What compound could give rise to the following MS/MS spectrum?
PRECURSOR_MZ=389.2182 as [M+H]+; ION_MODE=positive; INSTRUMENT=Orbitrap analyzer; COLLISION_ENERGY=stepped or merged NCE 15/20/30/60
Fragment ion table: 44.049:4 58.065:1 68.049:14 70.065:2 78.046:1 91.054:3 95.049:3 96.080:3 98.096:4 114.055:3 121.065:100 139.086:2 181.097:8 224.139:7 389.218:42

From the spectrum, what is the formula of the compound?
C20H28N4O4
Resolved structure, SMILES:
COc1ccc(CNC(=O)CN2CCC(N3C(=O)OC4CNCC43)CC2)cc1
